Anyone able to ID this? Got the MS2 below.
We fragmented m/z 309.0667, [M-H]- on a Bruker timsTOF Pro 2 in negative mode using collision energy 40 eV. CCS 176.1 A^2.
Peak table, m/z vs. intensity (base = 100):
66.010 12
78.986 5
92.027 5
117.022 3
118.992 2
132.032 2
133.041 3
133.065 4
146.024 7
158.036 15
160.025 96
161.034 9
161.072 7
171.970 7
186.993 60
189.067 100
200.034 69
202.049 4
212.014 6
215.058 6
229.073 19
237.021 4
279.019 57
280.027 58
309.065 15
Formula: C12H14N4O4S. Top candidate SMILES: CCOc1cccc(C(=O)Nc2nnc(S(C)(=O)=O)[nH]2)c1.
